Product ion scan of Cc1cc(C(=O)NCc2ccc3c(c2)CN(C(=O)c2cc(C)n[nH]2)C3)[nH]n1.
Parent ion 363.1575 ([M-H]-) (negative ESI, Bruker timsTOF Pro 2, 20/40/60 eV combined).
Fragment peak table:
363.158, 100 = C19H19N6O2-; 238.099, 69 = C14H12N3O-; 130.066, 9 = C9H8N-;
124.052, 58 = C5H6N3O-; 81.047, 10 = C4H5N2-
